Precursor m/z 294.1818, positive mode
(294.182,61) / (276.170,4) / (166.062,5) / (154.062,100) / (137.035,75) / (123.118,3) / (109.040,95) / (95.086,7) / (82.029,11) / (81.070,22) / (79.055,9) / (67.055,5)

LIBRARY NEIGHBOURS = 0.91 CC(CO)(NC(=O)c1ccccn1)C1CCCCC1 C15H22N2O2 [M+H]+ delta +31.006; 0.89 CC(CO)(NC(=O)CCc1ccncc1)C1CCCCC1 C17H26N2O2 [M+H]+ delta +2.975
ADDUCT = [M+H]+
NEUTRAL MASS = 293.1739
FORMULA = C15H23N3O3
SMILES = COc1cnc(C(=O)NCC2(C(C)CCO)CCC2)nc1
INSTRUMENT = Bruker timsTOF Pro 2
COLLISION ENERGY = 20/40/60 eV combined
CCS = 167.8
